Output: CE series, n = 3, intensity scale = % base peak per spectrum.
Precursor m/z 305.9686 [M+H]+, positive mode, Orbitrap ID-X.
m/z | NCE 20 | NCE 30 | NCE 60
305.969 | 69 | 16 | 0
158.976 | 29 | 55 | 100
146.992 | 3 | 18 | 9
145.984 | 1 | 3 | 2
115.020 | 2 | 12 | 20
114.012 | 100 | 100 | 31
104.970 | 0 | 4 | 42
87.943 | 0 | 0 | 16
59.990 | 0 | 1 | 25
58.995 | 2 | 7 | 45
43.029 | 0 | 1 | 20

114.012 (C3H4N3S+) is most intense at low collision energy but is overtaken by 158.976 (C7H5Cl2+) at high collision energy.
{"fragments": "158.976 C7H5Cl2+; 146.992 C3H5N3S2+; 115.020 C3H5N3S+; 114.012 C3H4N3S+; 58.995 C2H3S+", "formula": "C10H9Cl2N3S2", "smiles": "Nc1nnc(CSCc2ccc(Cl)cc2Cl)s1"}
